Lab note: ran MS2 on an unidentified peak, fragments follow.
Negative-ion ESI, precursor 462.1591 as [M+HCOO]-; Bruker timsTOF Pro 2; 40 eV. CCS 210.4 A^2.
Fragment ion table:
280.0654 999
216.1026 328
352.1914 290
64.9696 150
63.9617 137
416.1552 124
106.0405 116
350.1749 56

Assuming [M+HCOO]-, what neutral mass results? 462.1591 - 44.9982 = 417.1609 Da.
The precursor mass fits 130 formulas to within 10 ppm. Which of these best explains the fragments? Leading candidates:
C22H27NO5S -0.2 ppm, 100%
C20H29F2NO2S2 +0.3 ppm, 100%
C18H23F4N5S -0.3 ppm, 100%
C17H28ClN5O3S +1.8 ppm, 100%
C15H27N7O3S2 -1.9 ppm, 100%
NOTE: C22H27NO5S and C18H23F4N5S tie on coverage -> reporting C22H27NO5S (-0.2 ppm, RDBE 10)
Fragment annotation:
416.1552 C22H26NO5S-, loss of formic acid from the adduct (CH2O2)
352.1914 C22H26NO3-, loss of CH2O4S
350.1749 C22H24NO3-, loss of CH4O4S
280.0654 C13H14NO4S-, loss of C10H14O3
216.1026 C13H14NO2-, loss of C10H14O5S
106.0405 C7H6O-, loss of C16H22NO6S
64.9696 HO2S-, loss of C23H27NO5
63.9617 O2S-, loss of C23H28NO5
Which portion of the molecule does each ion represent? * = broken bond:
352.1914 *CCC(C*)CC(=O)NC(Cc1ccc(OC)cc1)c1ccc(OC)cc1
350.1749 *CCC(C*)CC(=O)NC(Cc1ccc(OC)cc1)c1ccc(OC)cc1
280.0654 *Oc1ccc(C(*)NC(=O)CC2CCS(=O)(=O)C2)cc1
Top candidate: N-[1,2-bis(4-methoxyphenyl)ethyl]-2-(1,1-dioxo-1lambda6-thiolan-3-yl)acetamide, C22H27NO5S, SMILES COc1ccc(CC(NC(=O)CC2CCS(=O)(=O)C2)c2ccc(OC)cc2)cc1
Closely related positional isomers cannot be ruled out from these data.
